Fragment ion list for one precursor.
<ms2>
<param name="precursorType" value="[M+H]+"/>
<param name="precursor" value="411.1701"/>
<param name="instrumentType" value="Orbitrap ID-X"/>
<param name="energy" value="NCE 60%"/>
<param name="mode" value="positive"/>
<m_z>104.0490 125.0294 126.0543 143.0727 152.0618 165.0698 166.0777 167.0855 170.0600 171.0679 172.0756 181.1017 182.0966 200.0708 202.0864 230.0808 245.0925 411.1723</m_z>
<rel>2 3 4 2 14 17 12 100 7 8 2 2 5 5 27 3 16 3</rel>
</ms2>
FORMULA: C26H22N2O3
SMILES: COc1cc(=O)n(-c2ccccc2)cc1C(=O)NC(c1ccccc1)c1ccccc1
